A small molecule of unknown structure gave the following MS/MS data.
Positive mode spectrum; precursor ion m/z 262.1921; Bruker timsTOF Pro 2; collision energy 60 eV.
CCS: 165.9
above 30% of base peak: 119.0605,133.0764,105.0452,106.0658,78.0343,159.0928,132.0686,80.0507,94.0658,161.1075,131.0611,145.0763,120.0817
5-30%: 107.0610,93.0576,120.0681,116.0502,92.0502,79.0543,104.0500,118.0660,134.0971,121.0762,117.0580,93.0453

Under [M+H]+, neutral M equals 262.1921 - 1.0073 = 261.1848 Da.
Formula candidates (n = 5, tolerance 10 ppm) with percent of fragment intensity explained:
C15H23N3O +2.7 ppm, 100%
C13H28NO2P -3.6 ppm, 10%
C8H20FN9 +8.6 ppm, 40%
Top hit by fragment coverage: C15H23N3O [+2.7 ppm, RDBE 6]
Assigned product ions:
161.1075 C10H13N2+, loss of C5H11NO
159.0928 C10H11N2+, loss of C5H13NO
133.0764 C8H9N2+, loss of C7H15NO
132.0686 C8H8N2+, loss of C7H16NO
131.0611 C8H7N2+, loss of C7H17NO
119.0605 C7H7N2+, loss of C8H17NO
105.0452 C6H5N2+, loss of C9H19NO
80.0507 C5H6N+, loss of C10H18N2O
78.0343 C5H4N+, loss of C10H20N2O
The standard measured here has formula C15H23N3O and structure CC(C)(C)C1CCCN(c2ccnc(C(N)=O)c2)C1.
